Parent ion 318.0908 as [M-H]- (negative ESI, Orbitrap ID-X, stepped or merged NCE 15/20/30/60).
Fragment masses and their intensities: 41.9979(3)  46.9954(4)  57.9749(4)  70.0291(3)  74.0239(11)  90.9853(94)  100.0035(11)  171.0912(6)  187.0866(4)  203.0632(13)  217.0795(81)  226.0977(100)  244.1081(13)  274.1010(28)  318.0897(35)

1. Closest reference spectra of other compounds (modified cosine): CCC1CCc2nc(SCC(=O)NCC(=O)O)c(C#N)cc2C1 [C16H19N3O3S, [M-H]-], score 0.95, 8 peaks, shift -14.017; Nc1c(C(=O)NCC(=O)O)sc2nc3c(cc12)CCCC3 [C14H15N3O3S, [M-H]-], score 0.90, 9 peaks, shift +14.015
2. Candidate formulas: C10H18ClN7OS (-0.4 ppm), C15H20ClF2NS (+2.4 ppm), C15H17N3O3S (-3.1 ppm); 30 CHNOPSFCl formulas within 5 ppm
3. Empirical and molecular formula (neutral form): C15H17N3O3S
4. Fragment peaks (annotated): 274.1010 C14H16N3OS-; 217.0795 C12H13N2S-; 203.0632 C11H11N2S-; 171.0912 C11H11N2-; 100.0035 C3H2NO3-; 74.0239 C2H4NO2-; 57.9749 CNS-; 46.9954 CH3S-
5. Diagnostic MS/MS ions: 74.0239 = glycinate, 41.9979 = cyanate
6. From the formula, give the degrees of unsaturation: 9
7. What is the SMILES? N#Cc1cc2c(nc1SCC(=O)NCC(=O)O)CCCCC2
